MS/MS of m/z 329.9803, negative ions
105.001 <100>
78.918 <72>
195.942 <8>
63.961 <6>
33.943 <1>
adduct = [M-H]-
neutral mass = 330.9878
formula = C12H14BrNO3S
fragments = 195.942 C7H3BrNO-; 105.001 C3H5O2S-; 78.918 Br-
smiles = O=S(=O)(NC1CCOc2c(Br)cccc21)C1CC1
name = N-(8-bromo-3,4-dihydro-2H-1-benzopyran-4-yl)cyclopropanesulfonamide
instrument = Bruker timsTOF Pro 2
collision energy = 60 eV
ccs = 164.3
